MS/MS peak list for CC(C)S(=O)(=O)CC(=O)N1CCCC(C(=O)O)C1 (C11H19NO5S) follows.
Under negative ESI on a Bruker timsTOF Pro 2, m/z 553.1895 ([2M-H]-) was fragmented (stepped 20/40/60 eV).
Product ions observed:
over 30%:
276.0921 [C11H18NO5S-], 147.0119 [C5H7O3S-]
5 to 30%:
128.0714 [C6H10NO2-], 147.0171
up to 5%:
128.0676
